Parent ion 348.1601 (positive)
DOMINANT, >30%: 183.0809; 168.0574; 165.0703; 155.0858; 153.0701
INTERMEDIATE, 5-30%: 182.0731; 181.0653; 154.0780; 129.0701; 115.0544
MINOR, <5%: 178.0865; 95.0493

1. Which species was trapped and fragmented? [M+H]+
2. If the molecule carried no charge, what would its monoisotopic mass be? 347.1521
3. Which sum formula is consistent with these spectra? C22H21NO3
4. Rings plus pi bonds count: 13
5. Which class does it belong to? Benzenoids > Benzene and substituted derivatives > Phenylmethylamines
6. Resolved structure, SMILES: O=C(O)CCc1ccc(NCc2cccc(Oc3ccccc3)c2)cc1
7. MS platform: Orbitrap ID-X
8. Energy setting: 60% (normalized)
